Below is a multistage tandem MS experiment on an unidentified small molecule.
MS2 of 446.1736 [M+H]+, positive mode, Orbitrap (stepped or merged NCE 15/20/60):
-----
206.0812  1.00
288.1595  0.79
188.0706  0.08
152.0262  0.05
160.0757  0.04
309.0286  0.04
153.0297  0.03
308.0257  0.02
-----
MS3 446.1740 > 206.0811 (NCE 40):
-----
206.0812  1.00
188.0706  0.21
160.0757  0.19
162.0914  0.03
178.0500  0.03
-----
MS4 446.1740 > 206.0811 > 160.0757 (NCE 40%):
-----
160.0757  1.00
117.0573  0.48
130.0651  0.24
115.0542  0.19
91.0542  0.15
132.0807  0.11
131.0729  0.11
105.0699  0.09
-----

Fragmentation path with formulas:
C24H29ClNO5+ -(C13H17ClO2)-> C11H12NO3+ -(CH2O2)-> C10H10NO+
Question: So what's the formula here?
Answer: C24H28ClNO5
Question: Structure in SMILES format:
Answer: COc1cc(C2C(C(=O)OC3CCCCC3)=C(C)NC3=C2C(=O)CCC3)cc(Cl)c1O
